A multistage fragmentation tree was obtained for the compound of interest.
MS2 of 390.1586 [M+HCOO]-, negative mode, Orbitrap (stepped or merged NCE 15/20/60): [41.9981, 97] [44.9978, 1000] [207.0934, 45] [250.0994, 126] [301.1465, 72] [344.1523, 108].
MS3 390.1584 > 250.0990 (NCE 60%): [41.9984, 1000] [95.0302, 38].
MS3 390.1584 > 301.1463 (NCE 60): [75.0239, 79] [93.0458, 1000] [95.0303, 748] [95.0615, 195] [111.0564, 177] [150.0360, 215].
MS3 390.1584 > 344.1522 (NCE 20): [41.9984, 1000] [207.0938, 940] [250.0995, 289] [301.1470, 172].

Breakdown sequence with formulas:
C18H21FN5O4- -(CH2O2)-> C17H19FN5O2-
Molecular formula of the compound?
C17H20FN5O2
Molecule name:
4-(3-fluorobenzoyl)-N-[(3-methyl-1H-pyrazol-4-yl)methyl]piperazine-1-carboxamide
Compound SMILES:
c1(C)[nH]ncc1CNC(=O)N1CCN(C(=O)c2cccc(F)c2)CC1
